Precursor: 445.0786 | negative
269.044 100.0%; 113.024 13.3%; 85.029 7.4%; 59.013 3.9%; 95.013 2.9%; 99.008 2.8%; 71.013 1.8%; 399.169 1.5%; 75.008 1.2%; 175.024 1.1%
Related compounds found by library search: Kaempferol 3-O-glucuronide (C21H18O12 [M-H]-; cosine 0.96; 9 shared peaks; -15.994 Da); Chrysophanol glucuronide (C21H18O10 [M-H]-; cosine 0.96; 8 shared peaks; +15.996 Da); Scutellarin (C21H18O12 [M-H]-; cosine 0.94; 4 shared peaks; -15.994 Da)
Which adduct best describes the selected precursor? [M-H]-
Which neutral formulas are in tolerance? C15H23Cl2F2N4O3P (+1.3 ppm), C21H18O11 (+2.2 ppm), C18H21F2N2O5PS (-4.1 ppm); 179 CHNOPSFCl formulas within 5 ppm
What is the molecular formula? C21H18O11
Fragment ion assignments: 269.044 C15H9O5-; 59.013 C2H3O2-
Predicted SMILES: O=C(O)C1OC(Oc2cc3oc(-c4ccccc4)cc(=O)c3c(O)c2O)C(O)C(O)C1O
Proposed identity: Baicalin
In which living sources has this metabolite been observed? Scutellaria baicalensis, Scutellaria lateriflora, Scutellaria barbata, Scutellaria amoena and 20 more
MS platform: Orbitrap ID-X
Collision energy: NCE 30%
